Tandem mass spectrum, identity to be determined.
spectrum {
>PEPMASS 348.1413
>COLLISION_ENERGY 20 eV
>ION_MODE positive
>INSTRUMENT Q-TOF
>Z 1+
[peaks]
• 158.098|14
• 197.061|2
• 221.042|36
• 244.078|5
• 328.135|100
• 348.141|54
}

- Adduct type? [M+H]+
- Best-fit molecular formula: C19H19F2NO3
- Library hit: 8-[3-(difluoromethoxy)naphthalene-2-carbonyl]-5-oxa-8-azaspiro[3.5]nonane
- Structure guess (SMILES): O=C(c1cc2ccccc2cc1OC(F)F)N1CCOC2(CCC2)C1
